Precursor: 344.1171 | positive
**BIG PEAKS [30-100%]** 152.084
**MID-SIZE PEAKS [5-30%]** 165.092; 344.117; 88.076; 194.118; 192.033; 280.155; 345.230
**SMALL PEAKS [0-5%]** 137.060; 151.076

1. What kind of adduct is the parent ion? [M+H]+
2. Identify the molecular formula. C15H21NO6S
3. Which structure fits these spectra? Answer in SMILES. COc1cc(C)c(S(=O)(=O)CC(=O)N2CCOCC2)cc1OC
4. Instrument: Bruker timsTOF Pro 2
5. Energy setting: 20 eV
6. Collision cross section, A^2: 178.1
